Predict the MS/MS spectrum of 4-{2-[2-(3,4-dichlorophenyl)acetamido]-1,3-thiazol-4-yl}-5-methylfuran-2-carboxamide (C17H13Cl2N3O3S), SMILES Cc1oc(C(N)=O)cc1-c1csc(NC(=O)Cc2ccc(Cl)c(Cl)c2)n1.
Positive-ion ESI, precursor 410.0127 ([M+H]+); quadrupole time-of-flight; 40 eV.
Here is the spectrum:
151.033 <8> C7H7N2S+,
152.041 <11> C7H8N2S+,
153.048 <13> C7H9N2S+,
158.976 <32> C7H5Cl2+,
179.028 <40> C8H7N2OS+,
181.043 <64> C8H9N2OS+,
207.023 <20>,
224.049 <100> C9H10N3O2S+
Collision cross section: 201.2
